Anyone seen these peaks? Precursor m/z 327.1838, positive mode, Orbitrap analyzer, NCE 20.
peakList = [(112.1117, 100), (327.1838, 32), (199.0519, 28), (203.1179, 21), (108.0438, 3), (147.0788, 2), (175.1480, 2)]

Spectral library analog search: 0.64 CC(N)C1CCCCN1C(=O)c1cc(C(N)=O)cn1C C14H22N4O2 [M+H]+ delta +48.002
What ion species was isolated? [M+H]+
Formula: C17H27ClN2O2
Which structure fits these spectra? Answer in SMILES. CCOc1cc(CNCC2CCCN2CC)cc(Cl)c1OC
